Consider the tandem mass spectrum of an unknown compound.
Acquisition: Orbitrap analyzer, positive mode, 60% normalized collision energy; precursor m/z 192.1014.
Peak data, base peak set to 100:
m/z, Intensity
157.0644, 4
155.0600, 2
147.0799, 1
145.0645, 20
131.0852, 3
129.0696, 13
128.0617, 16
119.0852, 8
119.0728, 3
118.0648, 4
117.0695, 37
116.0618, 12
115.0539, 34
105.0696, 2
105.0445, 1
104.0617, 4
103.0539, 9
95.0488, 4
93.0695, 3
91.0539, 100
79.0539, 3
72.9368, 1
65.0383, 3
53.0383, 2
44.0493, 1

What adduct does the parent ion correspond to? [M+H]+. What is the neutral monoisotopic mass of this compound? 191.0946. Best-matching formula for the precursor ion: C11H14NO2+. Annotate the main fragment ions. 145.0645 C10H9O+; 129.0696 C10H9+; 128.0617 C10H8+; 117.0695 C9H9+; 116.0618 C9H8+; 115.0539 C9H7+; 103.0539 C8H7+; 91.0539 C7H7+. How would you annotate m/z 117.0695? C9H9+. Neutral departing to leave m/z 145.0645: CH5NO. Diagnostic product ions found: 91.0539 = benzyl/tropylium. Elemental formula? C11H13NO2. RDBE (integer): 6. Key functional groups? carboxylic acid, secondary amine, benzene ring. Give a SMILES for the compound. O=C(O)c1ccc2c(c1)CCNCC2.
